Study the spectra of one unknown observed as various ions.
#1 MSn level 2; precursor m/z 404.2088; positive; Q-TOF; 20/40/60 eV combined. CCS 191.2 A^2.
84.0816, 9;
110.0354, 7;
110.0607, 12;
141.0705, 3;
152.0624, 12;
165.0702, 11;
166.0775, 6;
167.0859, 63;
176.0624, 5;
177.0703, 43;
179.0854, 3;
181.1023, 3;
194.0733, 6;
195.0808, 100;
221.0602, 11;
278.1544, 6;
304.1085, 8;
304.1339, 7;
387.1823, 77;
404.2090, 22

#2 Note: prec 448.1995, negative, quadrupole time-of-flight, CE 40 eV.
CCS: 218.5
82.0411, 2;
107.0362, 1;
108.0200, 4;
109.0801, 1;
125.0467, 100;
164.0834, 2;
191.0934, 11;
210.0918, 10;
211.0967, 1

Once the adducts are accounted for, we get 403.2015 from 404.2088 as [M+H]+, 403.2013 from 448.1995 as [M+HCOO]-.
- Best-fit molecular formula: C23H25N5O2
- Fragmentation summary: from the [M+H]+ precursor, 387.1823 C23H23N4O2+; 195.0808 C14H11O+; 177.0703 C14H9+; 167.0859 C13H11+; 152.0624 C12H8+
- What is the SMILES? C(=O)(C1CC1c1ccc2ccccc2c1)N1CCC(n2cnc(C(N)=O)c2N)CC1
- Can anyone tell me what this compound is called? 5-amino-1-{1-[2-(naphthalen-2-yl)cyclopropanecarbonyl]piperidin-4-yl}-1H-imidazole-4-carboxamide
